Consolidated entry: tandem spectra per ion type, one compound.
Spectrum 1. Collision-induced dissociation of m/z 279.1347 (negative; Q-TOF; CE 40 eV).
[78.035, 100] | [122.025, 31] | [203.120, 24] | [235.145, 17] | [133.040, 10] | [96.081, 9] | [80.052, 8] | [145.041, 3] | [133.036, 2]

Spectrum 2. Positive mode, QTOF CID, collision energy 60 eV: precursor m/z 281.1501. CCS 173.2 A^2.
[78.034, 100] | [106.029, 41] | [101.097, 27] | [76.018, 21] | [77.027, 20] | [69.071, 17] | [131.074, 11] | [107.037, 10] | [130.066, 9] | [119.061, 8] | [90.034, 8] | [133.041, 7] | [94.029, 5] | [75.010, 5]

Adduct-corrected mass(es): 280.1420 from 279.1347 as [M-H]-, 280.1428 from 281.1501 as [M+H]+.
Which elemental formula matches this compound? C14H20N2O4. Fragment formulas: from the [M-H]- precursor, 235.145 C13H19N2O2-, 203.120 C12H15N2O-, 133.040 C7H5N2O-, 122.025 C6H4NO2-, 78.035 C5H4N-. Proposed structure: C(NC(=O)c1ccnc(C(=O)O)c1)C(OC)C(C)(C)C.
